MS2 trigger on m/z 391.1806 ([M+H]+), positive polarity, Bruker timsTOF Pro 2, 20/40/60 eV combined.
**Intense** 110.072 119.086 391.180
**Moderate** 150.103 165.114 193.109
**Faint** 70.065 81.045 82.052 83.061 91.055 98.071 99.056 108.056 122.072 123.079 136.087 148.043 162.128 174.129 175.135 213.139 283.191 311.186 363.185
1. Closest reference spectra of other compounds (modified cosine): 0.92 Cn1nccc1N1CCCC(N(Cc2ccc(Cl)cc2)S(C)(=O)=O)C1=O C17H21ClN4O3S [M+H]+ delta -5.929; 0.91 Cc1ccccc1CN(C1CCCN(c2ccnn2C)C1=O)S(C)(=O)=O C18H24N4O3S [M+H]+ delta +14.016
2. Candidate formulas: C19H26N4O3S (+2.0 ppm), C18H30O7S (+5.4 ppm), C13H26ClF3N6O2 (-6.3 ppm), C18H31ClF4S (-9.7 ppm), C19H29F2O4P (-9.8 ppm); 105 CHNOPSFCl formulas within 10 ppm
3. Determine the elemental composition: C19H26N4O3S
4. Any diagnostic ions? 91.055 = benzyl/tropylium
5. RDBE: 9
6. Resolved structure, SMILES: Cc1cc(C)cc(CN(C2CCCN(c3ccnn3C)C2=O)S(C)(=O)=O)c1
